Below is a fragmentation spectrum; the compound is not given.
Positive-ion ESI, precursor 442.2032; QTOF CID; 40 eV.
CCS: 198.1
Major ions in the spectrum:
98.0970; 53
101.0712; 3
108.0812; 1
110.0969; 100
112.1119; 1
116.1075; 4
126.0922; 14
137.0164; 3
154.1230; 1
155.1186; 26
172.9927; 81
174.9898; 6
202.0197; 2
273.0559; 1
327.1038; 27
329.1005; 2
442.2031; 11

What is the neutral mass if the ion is [M+H]+? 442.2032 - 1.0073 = 441.1959 Da.
Taking C22H33Cl2N3O2 from the 138 candidates at 10 ppm (+2.1 ppm error, RDBE 7).
Annotated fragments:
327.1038 C16H21Cl2N2O+, loss of C6H13NO
172.9927 C8H7Cl2+, loss of C14H27N3O2
155.1186 C8H15N2O+, loss of C14H19Cl2NO
110.0969 C7H12N+, loss of C15H22Cl2N2O2
98.0970 C6H12N+, loss of C16H22Cl2N2O2
Conclusion: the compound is CC(NC(=O)C(C)N1CCC(OCCN2CCCC2)CC1)c1ccc(Cl)cc1Cl, formula C22H33Cl2N3O2.
